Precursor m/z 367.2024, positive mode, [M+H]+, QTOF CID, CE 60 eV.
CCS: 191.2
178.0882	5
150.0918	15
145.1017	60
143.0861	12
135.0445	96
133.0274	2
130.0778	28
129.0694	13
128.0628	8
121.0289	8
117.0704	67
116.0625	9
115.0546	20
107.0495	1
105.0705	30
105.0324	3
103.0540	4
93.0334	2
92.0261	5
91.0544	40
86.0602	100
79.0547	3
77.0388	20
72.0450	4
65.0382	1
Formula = C22H26N2O3
Diagnostic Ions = 91.0544 = benzyl/tropylium, 77.0388 = phenyl
Groups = amide, benzene ring
Smiles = CN(C)C(=O)COc1ccccc1C(=O)NCC1CCCc2ccccc21
Name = 2-[(dimethylcarbamoyl)methoxy]-N-[(1,2,3,4-tetrahydronaphthalen-1-yl)methyl]benzamide
